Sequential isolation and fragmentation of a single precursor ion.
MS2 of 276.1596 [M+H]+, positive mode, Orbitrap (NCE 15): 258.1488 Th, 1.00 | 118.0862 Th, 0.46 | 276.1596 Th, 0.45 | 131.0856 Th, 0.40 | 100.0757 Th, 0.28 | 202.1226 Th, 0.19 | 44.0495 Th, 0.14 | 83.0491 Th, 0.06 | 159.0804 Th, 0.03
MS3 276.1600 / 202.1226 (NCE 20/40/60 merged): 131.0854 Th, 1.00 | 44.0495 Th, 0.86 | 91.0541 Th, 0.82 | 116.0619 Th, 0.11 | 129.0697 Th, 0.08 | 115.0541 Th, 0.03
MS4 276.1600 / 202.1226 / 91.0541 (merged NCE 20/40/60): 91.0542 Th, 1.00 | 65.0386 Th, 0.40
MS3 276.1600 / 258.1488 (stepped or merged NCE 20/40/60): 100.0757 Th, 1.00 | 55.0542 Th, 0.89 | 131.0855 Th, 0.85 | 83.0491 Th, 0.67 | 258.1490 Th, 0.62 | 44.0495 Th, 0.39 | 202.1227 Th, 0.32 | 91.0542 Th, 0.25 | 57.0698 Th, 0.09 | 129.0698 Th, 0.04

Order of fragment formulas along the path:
C16H22NO3+, minus C3H6O2 gives C13H16NO+, minus C6H9NO gives C7H7+
C16H22NO3+, minus H2O gives C16H20NO2+
{"formula": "C16H21NO3", "smiles": "c1cccc2c1CC(C(=O)NC(C)C(C)C(=O)O)CC2", "name": "2-methyl-3-[(1,2,3,4-tetrahydronaphthalen-2-yl)formamido]butanoic acid"}
